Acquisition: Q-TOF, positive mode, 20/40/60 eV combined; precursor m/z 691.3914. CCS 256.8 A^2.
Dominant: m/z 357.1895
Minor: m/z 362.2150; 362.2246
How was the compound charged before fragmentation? [2M+Na]+. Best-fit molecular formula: C17H26N4O3. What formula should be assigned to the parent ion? C34H52N8NaO6+. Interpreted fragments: 357.1895 C17H26N4NaO3+.
